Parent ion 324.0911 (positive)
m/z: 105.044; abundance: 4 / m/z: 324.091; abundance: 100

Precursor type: [M+H]+
Formula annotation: C16H13N5OS
Assign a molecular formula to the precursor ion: C16H14N5OS+
Candidate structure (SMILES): c1(-c2nnc3sc(-c4ccccc4OCC)nn23)ccncc1
MS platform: Orbitrap ID-X
Collision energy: NCE 20%
